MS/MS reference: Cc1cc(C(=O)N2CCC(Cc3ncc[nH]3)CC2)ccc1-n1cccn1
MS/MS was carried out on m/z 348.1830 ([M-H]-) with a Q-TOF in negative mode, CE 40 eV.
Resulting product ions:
```text
#1 [80.0380, 4.0] (C4H4N2-)
#2 [117.0448, 4.9] (C7H5N2-)
#3 [120.0680, 10.7] (C7H8N2-)
#4 [135.0930, 44.1] (C8H11N2-)
#5 [145.0749, 2.6] (C9H9N2-)
#6 [147.0929, 100.0] (C9H11N2-)
#7 [157.0762, 11.4] (C10H9N2-)
#8 [200.0821, 34.3] (C11H10N3O-)
```
